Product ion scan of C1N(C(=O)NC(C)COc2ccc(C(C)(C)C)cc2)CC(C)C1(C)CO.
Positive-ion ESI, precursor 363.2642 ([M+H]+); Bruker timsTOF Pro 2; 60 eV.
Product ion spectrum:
67.0543, 48; 77.0388, 22; 83.0857, 34; 93.0704, 43; 95.0861, 100; 96.0449, 30; 110.0603, 23; 110.0970, 26; 126.0915, 22; 130.1233, 21; 213.1600, 50
CCS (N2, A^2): 205.5
